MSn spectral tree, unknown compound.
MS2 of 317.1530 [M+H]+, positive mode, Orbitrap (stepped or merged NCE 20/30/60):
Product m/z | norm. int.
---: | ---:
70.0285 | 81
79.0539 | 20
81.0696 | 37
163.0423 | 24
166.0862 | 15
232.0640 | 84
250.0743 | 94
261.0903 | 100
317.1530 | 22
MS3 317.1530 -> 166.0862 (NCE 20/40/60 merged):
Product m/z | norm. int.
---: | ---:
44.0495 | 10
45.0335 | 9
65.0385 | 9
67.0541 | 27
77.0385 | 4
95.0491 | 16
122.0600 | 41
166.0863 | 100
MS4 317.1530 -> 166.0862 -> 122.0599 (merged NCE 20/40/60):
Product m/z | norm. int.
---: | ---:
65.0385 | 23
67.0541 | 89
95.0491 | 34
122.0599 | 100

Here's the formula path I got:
C14H25N2O4S+ -(C5H13NO2S)-> C9H12NO2+ -(C2H4O)-> C7H8NO+
formula	C14H24N2O4S
smiles	CC(C)=CCNC(=O)N1CCOC2(CCS(=O)(=O)CC2)C1
